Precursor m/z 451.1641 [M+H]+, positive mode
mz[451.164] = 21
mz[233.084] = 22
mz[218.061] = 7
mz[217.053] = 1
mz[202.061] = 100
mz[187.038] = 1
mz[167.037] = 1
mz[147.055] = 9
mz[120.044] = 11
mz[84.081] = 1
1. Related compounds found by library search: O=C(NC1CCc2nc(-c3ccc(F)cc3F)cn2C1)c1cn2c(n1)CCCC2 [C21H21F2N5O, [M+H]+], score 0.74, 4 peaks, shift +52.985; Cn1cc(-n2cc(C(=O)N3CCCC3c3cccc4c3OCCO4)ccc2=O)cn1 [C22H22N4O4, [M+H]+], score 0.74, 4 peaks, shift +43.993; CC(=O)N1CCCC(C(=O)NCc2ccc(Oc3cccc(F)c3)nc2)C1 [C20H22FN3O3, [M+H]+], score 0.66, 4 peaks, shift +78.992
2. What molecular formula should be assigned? C23H23ClN6O2
3. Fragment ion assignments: 233.084 C13H14ClN2+, 202.061 C10H8N3O2+, 120.044 C7H6NO+
4. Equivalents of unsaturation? 15
5. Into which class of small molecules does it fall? Azoles / Triazoles
6. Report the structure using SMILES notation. COc1ccc(-n2nccn2)c(C(=O)N2CCCC2(C)c2nc3c(C)c(Cl)ccc3[nH]2)c1
7. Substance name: Nemorexant
8. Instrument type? Orbitrap ID-X
9. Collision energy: stepped or merged NCE 15/20/45/60
